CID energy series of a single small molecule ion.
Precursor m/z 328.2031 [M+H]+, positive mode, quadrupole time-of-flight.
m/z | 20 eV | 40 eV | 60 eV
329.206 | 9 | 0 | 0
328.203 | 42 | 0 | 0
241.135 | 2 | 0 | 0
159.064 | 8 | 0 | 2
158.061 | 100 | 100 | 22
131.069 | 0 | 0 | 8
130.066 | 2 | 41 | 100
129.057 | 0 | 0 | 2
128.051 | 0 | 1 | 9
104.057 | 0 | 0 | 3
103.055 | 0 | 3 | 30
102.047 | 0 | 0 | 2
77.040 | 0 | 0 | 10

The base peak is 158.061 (C10H8NO+) when the collision energy is low and 130.066 (C9H8N+) when it is high.
- Based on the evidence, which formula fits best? C19H25N3O2
- Deduced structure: CC1C(N2CCOCC2)CCN1C(=O)c1cccc2c1ccn2C
